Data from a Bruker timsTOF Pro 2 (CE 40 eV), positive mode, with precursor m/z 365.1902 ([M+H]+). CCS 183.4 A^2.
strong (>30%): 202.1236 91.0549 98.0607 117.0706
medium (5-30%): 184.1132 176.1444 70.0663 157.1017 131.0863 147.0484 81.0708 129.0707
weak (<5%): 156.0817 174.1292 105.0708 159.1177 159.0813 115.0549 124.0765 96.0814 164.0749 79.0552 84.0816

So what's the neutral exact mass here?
364.1821
Formulas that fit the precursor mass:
C27H24O (+0.6 ppm), C19H28N2O3S (+2.4 ppm), C21H29ClO3 (+6.6 ppm), C16H32N2O3S2 (-6.9 ppm); 57 CHNOPSFCl formulas within 10 ppm
Neutral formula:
C19H28N2O3S
Give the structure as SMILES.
O=C(NCC1CCS(=O)(=O)CC1)N1CCCC1CCc1ccccc1
